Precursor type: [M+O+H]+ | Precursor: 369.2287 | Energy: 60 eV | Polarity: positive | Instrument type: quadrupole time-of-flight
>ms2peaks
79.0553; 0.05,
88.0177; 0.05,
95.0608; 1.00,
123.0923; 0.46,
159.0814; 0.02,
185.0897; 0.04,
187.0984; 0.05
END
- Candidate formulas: C21H28N4O (+0.6 ppm), C18H37FOS2 (-1.4 ppm), C16H34FN2O3P (-7.4 ppm), C21H33FOS (+8.2 ppm); 27 CHNOPSFCl formulas within 10 ppm
- what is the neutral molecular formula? C21H28N4O
- Which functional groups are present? methoxy; tertiary amine; benzene ring; indole; piperidine; pyrazole
- Give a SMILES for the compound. CCn1cc(CCN2CCC(c3c[nH]c4ccc(OC)cc34)CC2)cn1
